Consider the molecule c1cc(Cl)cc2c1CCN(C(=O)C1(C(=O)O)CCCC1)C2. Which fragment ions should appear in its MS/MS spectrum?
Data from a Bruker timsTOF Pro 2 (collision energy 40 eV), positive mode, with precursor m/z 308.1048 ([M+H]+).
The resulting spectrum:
67.0549	43
79.0549	9
95.0499	28
115.0546	11
116.0620	9
139.0314	16
151.0312	31
159.0681	30
166.0421	32
168.0579	62
176.0265	94
194.0371	100
Ion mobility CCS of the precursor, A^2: 170.0
